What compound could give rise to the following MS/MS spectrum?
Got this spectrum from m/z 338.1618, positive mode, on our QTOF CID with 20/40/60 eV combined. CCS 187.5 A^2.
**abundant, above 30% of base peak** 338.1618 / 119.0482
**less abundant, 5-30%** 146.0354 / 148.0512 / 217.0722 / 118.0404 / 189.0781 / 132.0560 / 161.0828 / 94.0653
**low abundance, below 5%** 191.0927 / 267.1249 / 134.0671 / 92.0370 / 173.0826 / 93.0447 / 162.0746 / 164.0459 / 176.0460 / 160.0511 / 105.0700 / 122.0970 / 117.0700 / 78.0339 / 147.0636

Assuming [M+H]+, what neutral mass results? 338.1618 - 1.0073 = 337.1545 Da.
38 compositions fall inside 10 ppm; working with C18H19N5O2 (+1.9 ppm; RDBE 12).
Can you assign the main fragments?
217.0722 C10H9N4O2+, loss of C8H11N
148.0512 C7H6N3O+, loss of C11H14N2O
146.0354 C7H4N3O+, loss of C11H16N2O
119.0482 C8H7O+, loss of C10H13N5O
118.0404 C6H4N3+, loss of C12H16N2O2
The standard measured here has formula C18H19N5O2 and structure c1c(C(=O)N(C)CC(=O)Nc2cc(C)ccc2C)ccc2nncn12.
Heads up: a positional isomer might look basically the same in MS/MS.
